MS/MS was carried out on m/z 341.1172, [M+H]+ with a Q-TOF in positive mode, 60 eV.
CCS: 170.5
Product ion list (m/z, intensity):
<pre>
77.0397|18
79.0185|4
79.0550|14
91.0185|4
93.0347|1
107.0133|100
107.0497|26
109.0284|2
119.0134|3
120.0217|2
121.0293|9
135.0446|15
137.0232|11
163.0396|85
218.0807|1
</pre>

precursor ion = C15H21N2O5S+
fragments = 163.0396 C9H7O3+, 137.0232 C7H5O3+, 135.0446 C8H7O2+, 121.0293 C7H5O2+, 107.0497 C7H7O+, 107.0133 C6H3O2+, 79.0550 C6H7+, 77.0397 C6H5+
formula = C15H20N2O5S
name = (2S)-4-(2,3-dihydro-1,4-benzodioxine-5-carbonyl)-1-methanesulfonyl-2-methylpiperazine
smiles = CC1CN(C(=O)c2cccc3c2OCCO3)CCN1S(C)(=O)=O
